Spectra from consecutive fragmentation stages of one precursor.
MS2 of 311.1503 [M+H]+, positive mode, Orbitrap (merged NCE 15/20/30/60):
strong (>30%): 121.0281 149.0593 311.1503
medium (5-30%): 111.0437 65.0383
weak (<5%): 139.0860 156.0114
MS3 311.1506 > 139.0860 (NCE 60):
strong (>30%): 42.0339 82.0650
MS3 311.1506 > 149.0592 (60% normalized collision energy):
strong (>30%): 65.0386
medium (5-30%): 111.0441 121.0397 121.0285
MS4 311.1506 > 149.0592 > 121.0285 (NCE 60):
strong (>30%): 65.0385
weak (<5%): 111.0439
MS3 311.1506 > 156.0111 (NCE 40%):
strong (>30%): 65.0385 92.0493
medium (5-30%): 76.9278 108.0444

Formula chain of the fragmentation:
C17H19N4O2+ -(C8H10N4)-> C9H9O2+ -(C2H4)-> C7H5O2+
Q: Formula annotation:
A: C17H18N4O2
Q: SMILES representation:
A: CCOc1ccc(C(=O)Nc2nc3cccnc3n2CC)cc1
